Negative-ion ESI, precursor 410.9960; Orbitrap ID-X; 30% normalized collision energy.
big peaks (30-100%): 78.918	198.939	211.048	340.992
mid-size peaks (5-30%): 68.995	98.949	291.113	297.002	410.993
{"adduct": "[M-H]-", "formula": "C17H12BrF3N2O2", "fragments": "297.002 C15H10BrN2-, 211.048 C10H6F3N2-, 78.918 Br-", "rdbe": "11", "smiles": "O=C(c1ccccc1)N1N=C(c2cccc(Br)c2)CC1(O)C(F)(F)F"}
